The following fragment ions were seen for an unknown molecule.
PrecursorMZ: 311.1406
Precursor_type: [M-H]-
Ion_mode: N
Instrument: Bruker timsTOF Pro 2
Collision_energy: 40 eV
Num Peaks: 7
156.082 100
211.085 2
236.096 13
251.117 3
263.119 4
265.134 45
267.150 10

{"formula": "C18H20N2O3", "smiles": "Cc1ccc2nc(C)c(C(=O)N3CCCCC3C(=O)O)cc2c1", "name": "1-(2,6-dimethylquinoline-3-carbonyl)piperidine-2-carboxylic acid"}
